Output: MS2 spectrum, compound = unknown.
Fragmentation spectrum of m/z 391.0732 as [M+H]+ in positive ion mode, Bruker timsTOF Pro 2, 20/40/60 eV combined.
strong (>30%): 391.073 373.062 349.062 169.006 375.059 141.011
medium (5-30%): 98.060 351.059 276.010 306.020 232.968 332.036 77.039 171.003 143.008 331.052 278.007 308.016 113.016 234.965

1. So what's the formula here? C15H19ClN2O6S
2. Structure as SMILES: CC(=O)NCC1CN(S(=O)(=O)c2cc(C(=O)O)cc(C)c2Cl)CCO1
